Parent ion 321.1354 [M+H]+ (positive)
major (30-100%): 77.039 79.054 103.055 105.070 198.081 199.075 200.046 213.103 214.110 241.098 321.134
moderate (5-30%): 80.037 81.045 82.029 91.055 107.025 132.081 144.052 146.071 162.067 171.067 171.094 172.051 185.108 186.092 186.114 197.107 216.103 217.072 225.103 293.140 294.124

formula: C18H16N4O2
smiles: Cc1ccc(Oc2ccc(NC(=O)c3ccnnc3)cn2)cc1C
instrument: Bruker timsTOF Pro 2
collision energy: 40 eV
ccs: 187.6
